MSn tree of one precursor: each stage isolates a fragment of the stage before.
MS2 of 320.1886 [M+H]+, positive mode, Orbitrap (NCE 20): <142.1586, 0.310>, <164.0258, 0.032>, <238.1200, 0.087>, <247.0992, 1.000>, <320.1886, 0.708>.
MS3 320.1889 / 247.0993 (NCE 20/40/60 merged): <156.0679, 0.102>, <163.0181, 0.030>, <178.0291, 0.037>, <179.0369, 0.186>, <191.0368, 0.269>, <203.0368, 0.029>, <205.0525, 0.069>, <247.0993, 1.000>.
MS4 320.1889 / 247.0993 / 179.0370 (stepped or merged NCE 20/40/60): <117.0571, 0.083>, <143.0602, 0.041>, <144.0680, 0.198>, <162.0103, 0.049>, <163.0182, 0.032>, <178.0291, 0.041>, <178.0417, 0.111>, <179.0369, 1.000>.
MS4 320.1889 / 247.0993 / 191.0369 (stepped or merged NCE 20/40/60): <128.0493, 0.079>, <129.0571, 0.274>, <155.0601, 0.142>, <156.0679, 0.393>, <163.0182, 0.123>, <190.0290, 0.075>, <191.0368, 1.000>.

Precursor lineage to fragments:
C18H27ClN3+, minus C4H11N gives C14H16ClN2+, minus C5H8 gives C9H8ClN2+
C18H27ClN3+, minus C4H11N gives C14H16ClN2+, minus C4H8 gives C10H8ClN2+
Chemical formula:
C18H26ClN3
To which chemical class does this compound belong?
Organoheterocyclic compounds > Quinolines and derivatives > Aminoquinolines and derivatives
Propose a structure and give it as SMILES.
C(C)(CCCN(CC)CC)Nc1ccnc2cc(Cl)ccc12
Proposed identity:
Chloroquine
